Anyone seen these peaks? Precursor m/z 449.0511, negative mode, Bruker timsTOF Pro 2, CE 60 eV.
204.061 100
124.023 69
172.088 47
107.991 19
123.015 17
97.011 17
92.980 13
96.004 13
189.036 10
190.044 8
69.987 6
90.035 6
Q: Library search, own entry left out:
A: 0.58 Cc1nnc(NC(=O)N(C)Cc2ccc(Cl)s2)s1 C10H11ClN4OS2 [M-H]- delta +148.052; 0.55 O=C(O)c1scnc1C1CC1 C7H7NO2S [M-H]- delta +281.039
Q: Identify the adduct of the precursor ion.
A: [M-H]-
Q: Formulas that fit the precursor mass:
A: C19H19ClN4O3S2 (-0.7 ppm), C12H10F4N10O3S (-2.3 ppm), C21H12F5N2O2P (+6.0 ppm); 411 CHNOPSFCl formulas within 10 ppm
Q: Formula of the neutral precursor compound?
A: C19H19ClN4O3S2
Q: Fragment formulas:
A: 204.061 C10H10N3S-; 172.088 C10H10N3-; 124.023 C6H6NS-; 123.015 C6H5NS-; 107.991 C5H2NS-; 97.011 C5H5S-; 96.004 C5H4S-; 92.980 C5HS-
Q: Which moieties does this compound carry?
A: carboxylic acid; amide; thioether; benzene ring; thiophene; aryl chloride
Q: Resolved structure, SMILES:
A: c1(CN(C)C(=O)CSc2nnc(-c3ccc(C)cc3)n2CC(=O)O)ccc(Cl)s1
